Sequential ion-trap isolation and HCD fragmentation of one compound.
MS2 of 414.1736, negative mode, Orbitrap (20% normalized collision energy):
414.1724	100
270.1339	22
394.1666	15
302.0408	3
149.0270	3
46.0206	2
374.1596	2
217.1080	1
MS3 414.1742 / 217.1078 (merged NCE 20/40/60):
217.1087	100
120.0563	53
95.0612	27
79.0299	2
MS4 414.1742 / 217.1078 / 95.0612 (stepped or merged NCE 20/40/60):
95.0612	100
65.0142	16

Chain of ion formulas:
C21H22F2N5O2-, minus C10H9F2NO gives C11H13N4O-, minus C6H6N2O gives C5H7N2-
adduct: [M-H]-
formula: C21H23F2N5O2
smiles: Cc1nn(-c2nc(=O)c(C)c(C)[nH]2)c(C)c1CCC(=O)NCc1c(F)cccc1F
